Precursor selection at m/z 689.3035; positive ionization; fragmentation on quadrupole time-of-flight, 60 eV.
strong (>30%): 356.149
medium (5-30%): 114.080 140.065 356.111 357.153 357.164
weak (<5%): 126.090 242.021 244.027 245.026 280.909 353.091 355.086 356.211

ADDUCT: [2M+Na]+
FORMULA: C18H23NO5
SMILES: CCc1cccc2c1OCCC2NC(=O)C1=CC(O)C(O)C(O)C1
